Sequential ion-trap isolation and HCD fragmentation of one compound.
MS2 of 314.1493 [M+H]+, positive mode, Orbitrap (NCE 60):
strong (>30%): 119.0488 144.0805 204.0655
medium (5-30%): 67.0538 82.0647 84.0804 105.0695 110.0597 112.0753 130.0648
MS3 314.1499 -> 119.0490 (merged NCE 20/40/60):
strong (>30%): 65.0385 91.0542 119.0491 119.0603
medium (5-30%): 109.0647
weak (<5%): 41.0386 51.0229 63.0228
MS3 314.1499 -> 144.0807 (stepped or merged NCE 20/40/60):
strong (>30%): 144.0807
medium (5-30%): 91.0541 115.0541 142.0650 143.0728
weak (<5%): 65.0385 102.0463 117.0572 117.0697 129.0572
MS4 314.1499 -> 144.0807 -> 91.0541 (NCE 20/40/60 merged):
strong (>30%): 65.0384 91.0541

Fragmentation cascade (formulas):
C17H20N3O3+ -(C7H10N2O3)-> C10H10N+ -(C3H3N)-> C7H7+
Which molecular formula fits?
C17H19N3O3
Any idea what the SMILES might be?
c1cc(C)ccc1-c1cc(C(=O)N2CCC(C(N)=O)CC2)no1
